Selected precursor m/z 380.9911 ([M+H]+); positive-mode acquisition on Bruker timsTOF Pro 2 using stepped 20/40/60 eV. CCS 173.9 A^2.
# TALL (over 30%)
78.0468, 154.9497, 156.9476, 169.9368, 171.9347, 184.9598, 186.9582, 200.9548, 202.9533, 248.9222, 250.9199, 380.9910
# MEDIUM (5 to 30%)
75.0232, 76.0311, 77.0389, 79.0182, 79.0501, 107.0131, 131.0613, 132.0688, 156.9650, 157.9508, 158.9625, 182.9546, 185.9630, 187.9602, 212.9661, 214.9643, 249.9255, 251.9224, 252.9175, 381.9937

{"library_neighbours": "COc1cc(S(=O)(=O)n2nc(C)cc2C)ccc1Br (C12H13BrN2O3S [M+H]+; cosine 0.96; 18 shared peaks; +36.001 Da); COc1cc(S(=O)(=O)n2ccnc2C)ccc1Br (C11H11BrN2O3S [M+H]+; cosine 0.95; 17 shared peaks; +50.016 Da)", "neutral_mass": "379.9830", "formula": "C15H13BrN2O3S", "fragments": "248.9222 C7H6BrO3S+, 184.9598 C7H6BrO+, 169.9368 C6H3BrO+, 154.9497 C6H4Br+, 132.0688 C8H8N2+, 78.0468 C6H6+, 77.0389 C6H5+, 76.0311 C6H4+", "smiles": "COc1cc(S(=O)(=O)n2c(C)nc3ccccc32)ccc1Br"}
